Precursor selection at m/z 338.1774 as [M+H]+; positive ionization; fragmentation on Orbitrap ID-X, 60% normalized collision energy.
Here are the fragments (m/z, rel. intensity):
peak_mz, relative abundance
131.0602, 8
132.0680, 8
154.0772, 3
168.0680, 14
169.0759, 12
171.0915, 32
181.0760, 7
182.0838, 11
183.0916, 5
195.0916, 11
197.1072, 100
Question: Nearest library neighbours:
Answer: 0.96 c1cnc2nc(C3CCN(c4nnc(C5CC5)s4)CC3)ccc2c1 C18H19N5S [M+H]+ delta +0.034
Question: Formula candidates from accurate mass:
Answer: C12H28N5O2PS (0.0 ppm), C19H20FN5 (-0.4 ppm), C13H28ClN5OS (-0.6 ppm), C10H23N7O6 (-2.5 ppm), C16H21F2N5O (-3.8 ppm); 17 CHNOPSFCl formulas within 5 ppm
Question: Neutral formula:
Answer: C19H20FN5
Question: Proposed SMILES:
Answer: CCc1ncnc(N2CCC(c3ccc4cccnc4n3)CC2)c1F
